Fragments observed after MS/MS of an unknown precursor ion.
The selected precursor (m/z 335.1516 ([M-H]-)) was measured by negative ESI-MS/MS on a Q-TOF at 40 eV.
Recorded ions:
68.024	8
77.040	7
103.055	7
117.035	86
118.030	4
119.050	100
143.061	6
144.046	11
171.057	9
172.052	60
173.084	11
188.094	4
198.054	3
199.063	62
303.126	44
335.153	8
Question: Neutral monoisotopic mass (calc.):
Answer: 336.1586
Question: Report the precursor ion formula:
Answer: C19H19N4O2-
Question: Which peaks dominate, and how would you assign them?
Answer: 303.126 C18H15N4O-, 199.063 C10H7N4O-, 173.084 C9H9N4-, 144.046 C9H6NO-, 119.050 C8H7O-, 117.035 C8H5O-, 77.040 C6H5-, 68.024 C2H2N3-
Question: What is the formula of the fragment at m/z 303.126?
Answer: C18H15N4O-
Question: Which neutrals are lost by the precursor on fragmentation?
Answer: CH4O (methanol) to 303.126
Question: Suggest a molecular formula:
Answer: C19H20N4O2
Question: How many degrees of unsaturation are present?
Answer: 12
Question: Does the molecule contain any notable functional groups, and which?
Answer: amide, methoxy, benzene ring
Question: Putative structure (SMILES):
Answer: COC(C)(C(=O)Nc1cccc(Cn2cncn2)c1)c1ccccc1
Question: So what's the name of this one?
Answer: 2-methoxy-2-phenyl-N-{3-[(1H-1,2,4-triazol-1-yl)methyl]phenyl}propanamide
